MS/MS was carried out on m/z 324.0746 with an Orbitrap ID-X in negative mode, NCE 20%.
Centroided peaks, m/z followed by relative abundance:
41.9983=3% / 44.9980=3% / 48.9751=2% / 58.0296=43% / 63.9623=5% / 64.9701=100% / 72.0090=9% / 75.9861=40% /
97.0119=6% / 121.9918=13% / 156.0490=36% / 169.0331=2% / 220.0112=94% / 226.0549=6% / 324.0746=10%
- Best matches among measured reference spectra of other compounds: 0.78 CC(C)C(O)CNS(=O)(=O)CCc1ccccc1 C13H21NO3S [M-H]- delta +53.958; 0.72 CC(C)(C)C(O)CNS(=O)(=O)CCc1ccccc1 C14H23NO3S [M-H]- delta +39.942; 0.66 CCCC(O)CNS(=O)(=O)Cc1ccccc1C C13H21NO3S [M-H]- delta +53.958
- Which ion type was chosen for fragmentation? [M-H]-
- Possible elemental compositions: C12H20FNO4S2 (+0.3 ppm), C8H8F5N9 (-1.2 ppm), C11H20Cl2F3NO2 (-1.4 ppm), C15H19NO3S2 (+3.8 ppm); 33 CHNOPSFCl formulas within 5 ppm
- Formula: C15H19NO3S2
- Which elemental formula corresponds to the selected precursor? C15H18NO3S2-
- Interpreted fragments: 220.0112 C7H10NO3S2-; 156.0490 C7H10NOS-; 75.9861 CH2NOS-; 64.9701 HO2S-; 58.0296 C2H4NO-
- What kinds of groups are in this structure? alcohol; sulfonamide; benzene ring; thiophene
- Which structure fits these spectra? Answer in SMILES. Cc1ccsc1C(O)CNS(=O)(=O)CCc1ccccc1
